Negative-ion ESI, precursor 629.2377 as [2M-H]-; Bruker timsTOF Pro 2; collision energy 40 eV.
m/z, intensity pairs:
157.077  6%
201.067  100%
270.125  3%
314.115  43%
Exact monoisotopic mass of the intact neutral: 315.1219
What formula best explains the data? C16H17N3O4
Formula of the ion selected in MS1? C32H33N6O8-
Annotated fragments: 314.115 C16H16N3O4-, 157.077 C10H9N2-
Structure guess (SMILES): c1cc(-n2cccn2)c(C)cc1C(=O)N1CCOCC1C(=O)O
